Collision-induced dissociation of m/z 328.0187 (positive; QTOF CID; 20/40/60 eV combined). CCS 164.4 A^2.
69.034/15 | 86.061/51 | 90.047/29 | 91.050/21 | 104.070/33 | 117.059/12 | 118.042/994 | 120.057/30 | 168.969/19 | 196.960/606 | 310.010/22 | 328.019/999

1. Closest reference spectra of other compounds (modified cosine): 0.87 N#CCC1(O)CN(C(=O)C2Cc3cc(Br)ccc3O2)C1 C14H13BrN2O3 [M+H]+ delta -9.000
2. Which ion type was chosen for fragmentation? [M+H]+
3. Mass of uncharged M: 327.0106
4. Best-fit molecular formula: C13H14BrNO4
5. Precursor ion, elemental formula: C13H15BrNO4+
6. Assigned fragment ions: 196.960 C8H6BrO+, 120.057 C8H8O+, 118.042 C8H6O+, 104.070 C4H10NO2+, 86.061 C4H8NO+
7. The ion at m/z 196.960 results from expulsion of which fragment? C5H9NO3
8. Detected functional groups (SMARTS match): amide, alcohol, benzene ring, aryl bromide
9. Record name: rac-5-bromo-N-[(3R,4S)-4-hydroxyoxolan-3-yl]-2,3-dihydro-1-benzofuran-3-carboxamide
10. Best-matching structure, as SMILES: O=C(NC1COCC1O)C1COc2ccc(Br)cc21
